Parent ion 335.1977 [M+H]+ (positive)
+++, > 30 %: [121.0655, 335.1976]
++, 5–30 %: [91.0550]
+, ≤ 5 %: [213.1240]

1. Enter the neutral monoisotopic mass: 334.1893
2. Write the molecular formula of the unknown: C18H26N2O4
3. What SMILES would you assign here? COc1ccccc1CN(CC1CCCO1)C(=O)C1CNCCO1
4. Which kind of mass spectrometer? Bruker timsTOF Pro 2
5. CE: 20 eV
6. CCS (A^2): 181.1
